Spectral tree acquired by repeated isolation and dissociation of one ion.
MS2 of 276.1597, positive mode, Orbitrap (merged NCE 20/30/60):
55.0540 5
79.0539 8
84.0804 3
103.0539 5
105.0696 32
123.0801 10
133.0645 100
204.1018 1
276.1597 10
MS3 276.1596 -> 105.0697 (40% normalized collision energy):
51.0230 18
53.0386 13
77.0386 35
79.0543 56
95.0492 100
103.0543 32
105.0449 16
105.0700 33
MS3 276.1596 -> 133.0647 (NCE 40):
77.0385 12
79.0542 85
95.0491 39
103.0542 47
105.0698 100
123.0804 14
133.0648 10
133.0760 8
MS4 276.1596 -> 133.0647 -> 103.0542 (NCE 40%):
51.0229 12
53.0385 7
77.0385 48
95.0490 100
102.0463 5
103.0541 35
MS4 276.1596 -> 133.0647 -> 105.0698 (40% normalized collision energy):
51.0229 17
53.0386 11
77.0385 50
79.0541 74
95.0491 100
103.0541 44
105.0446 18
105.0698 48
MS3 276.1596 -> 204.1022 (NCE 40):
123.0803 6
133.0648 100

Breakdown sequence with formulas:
C16H22NO3+ -(C8H13NO3)-> C8H9+
C16H22NO3+ -(C7H13NO2)-> C9H9O+ -(CH2O)-> C8H7+
C16H22NO3+ -(C7H13NO2)-> C9H9O+ -(CO)-> C8H9+
C16H22NO3+ -(C4H8O)-> C12H14NO2+
Adduct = [M+H]+
Formula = C16H21NO3
Smiles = Cc1ccc(C(=O)N(CCC(=O)O)CC2CC2)cc1C
